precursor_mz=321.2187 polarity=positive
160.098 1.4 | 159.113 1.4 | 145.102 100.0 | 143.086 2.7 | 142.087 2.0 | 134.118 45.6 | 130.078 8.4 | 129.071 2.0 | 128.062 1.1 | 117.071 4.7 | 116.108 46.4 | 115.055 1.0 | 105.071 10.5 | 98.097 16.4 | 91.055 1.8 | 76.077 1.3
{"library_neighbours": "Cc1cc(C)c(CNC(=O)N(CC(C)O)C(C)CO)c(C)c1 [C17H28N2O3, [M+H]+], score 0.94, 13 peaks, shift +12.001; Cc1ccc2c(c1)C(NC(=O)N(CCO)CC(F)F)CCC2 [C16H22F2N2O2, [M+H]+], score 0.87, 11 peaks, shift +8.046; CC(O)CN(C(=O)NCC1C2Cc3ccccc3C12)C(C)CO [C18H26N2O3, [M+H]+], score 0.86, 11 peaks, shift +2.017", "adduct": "[M+H]+", "formula": "C18H28N2O3", "precursor_ion": "C18H29N2O3+", "fragments": "145.102 C11H13+; 134.118 C6H16NO2+; 116.108 C6H14NO+", "groups": "alcohol; urea; benzene ring", "smiles": "Cc1ccc2c(c1)C(NC(=O)N(CC(C)O)C(C)CO)CCC2", "name": "3-(1-hydroxypropan-2-yl)-3-(2-hydroxypropyl)-1-(7-methyl-1,2,3,4-tetrahydronaphthalen-1-yl)urea", "instrument": "Bruker timsTOF Pro 2", "collision_energy": "40 eV"}
